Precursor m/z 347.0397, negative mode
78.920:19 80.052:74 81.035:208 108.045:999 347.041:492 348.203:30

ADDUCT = [M-H]-
NEUTRAL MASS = 348.0473
FORMULA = C16H17BrN2O2
GROUPS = amide; benzene ring; aryl bromide
SMILES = Cc1c(Br)cccc1CCNC(=O)c1ocnc1C1CC1
INSTRUMENT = Bruker timsTOF Pro 2
COLLISION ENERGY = stepped 20/40/60 eV
CCS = 179.0
